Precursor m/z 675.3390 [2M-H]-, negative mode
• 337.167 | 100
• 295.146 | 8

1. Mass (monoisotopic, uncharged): 338.1743
2. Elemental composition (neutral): C19H22N4O2
3. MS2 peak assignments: 337.167 C19H21N4O2-
4. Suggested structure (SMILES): Cc1ccc(C2CC2)c(C(=O)N2CCC(c3cc(O)nc(N)n3)C2)c1
5. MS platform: Bruker timsTOF Pro 2
6. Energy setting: 20/40/60 eV combined
7. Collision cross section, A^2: 285.0
